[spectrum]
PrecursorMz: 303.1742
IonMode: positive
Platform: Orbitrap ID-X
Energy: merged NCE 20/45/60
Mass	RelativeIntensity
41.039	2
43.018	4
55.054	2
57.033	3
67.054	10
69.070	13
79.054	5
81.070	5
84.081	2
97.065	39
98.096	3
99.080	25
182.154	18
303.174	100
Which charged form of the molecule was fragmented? [M+H]+
What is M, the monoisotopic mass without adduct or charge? 302.1664
Proposed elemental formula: C14H26N2O3S
Precursor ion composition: C14H27N2O3S+
Sum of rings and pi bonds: 3
Molecular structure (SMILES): O=S(=O)(NC1CCN(CC2CCOCC2)CC1)C1CC1
